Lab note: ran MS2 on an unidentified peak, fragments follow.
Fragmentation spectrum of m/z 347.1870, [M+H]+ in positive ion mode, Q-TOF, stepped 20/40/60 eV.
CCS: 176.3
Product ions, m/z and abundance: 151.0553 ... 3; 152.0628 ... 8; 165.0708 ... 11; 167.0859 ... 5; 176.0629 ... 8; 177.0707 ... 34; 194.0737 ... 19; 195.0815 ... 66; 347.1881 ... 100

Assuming [M+H]+, what neutral mass results? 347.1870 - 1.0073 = 346.1797 Da.
Within 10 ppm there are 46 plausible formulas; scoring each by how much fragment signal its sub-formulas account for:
C21H22N4O +1.0 ppm, 100%
C11H20F2N10O +2.2 ppm, 93%
C18H23FN4O2 -2.3 ppm, 78%
C9H25F2N8O2P -2.6 ppm, 95%
Formula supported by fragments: C21H22N4O, +1.0 ppm, RDBE 13.
Given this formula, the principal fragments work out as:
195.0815 C14H11O+, loss of C7H12N4
177.0707 C14H9+, loss of C7H14N4O
176.0629 C14H8+, loss of C7H15N4O
167.0859 C13H11+, loss of C8H12N4O
165.0708 C13H9+, loss of C8H14N4O
Each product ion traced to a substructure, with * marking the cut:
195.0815 *C(=O)c1ccccc1Cc1ccccc1
167.0859 *c1ccccc1Cc1ccccc1
165.0708 *c1ccccc1Cc1ccccc1
Everything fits CCc1nnc2n1CCN(C(=O)c1ccccc1Cc1ccccc1)C2, a C21H22N4O molecule.
